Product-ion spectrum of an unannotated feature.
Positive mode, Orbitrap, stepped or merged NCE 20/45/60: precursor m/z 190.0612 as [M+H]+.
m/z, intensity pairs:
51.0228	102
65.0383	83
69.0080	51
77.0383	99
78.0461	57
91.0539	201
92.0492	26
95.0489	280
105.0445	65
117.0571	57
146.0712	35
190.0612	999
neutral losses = CO2 (carbon dioxide) to 146.0712
formula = C9H7N3O2
smiles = O=C(O)c1cnnn1-c1ccccc1
